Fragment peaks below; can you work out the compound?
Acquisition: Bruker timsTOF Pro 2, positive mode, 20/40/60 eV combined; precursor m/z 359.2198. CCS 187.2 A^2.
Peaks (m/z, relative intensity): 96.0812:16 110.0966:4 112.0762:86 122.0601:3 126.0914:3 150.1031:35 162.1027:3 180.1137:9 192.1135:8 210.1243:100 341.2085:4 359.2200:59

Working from [M+H]+: M = 359.2198 - 1.0073 = 358.2125 Da.
formula_candidates=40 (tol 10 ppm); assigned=C18H26N6O2; error=+2.2 ppm; rdbe=9
With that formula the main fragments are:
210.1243 C10H16N3O2+, loss of C8H11N3
192.1135 C10H14N3O+, loss of C8H13N3O
180.1137 C9H14N3O+, loss of C9H13N3O
150.1031 C8H12N3+, loss of C10H15N3O2
112.0762 C6H10NO+, loss of C12H17N5O
110.0966 C7H12N+, loss of C11H15N5O2
96.0812 C6H10N+, loss of C12H17N5O2
Explained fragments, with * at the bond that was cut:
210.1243 *CN1CCCC(O)(Cc2nc(C)no2)C1
192.1135 *CN1CCCC(*)(Cc2nc(C)no2)C1
180.1137 *N1CCCC(*)(Cc2nc(C)no2)C1
150.1031 *c1nnc(C2CC2)n1C1CC1
The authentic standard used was 1-[(4,5-dicyclopropyl-4H-1,2,4-triazol-3-yl)methyl]-3-[(3-methyl-1,2,4-oxadiazol-5-yl)methyl]piperidin-3-ol, C18H26N6O2, SMILES Cc1noc(CC2(O)CCCN(Cc3nnc(C4CC4)n3C3CC3)C2)n1.
